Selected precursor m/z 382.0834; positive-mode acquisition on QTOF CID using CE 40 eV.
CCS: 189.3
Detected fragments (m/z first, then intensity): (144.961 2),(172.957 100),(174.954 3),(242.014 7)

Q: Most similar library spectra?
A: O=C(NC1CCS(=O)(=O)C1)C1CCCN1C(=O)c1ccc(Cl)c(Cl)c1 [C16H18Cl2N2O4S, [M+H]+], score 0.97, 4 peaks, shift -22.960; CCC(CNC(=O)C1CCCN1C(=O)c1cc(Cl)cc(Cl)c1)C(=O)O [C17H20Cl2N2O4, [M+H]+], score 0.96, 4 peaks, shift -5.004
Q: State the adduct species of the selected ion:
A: [M+H]+
Q: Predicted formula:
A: C16H17Cl2N5O2
Q: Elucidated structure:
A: Cn1cnnc1CNC(=O)C1CCCN1C(=O)c1ccc(Cl)c(Cl)c1
Q: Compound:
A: 1-(3,4-dichlorobenzoyl)-N-[(4-methyl-4H-1,2,4-triazol-3-yl)methyl]pyrrolidine-2-carboxamide
